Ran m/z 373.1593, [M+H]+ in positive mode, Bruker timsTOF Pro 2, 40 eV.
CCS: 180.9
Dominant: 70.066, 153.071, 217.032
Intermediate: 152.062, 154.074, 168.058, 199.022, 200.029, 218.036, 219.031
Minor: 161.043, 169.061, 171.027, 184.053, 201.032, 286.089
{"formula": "C20H24N2O3S", "smiles": "CCCNC(=O)C1CCCN1S(=O)(=O)c1ccccc1-c1ccccc1"}
